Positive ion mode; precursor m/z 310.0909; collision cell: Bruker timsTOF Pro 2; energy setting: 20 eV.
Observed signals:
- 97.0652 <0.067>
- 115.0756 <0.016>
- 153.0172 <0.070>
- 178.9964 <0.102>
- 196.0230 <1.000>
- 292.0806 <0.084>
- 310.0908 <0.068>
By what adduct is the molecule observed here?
[M+H]+
Identify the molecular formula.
C15H16FNO3S
Proposed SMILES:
O=C(NC1(CO)CCOCC1)c1cc2cc(F)ccc2s1
Title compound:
5-fluoro-N-[4-(hydroxymethyl)oxan-4-yl]-1-benzothiophene-2-carboxamide
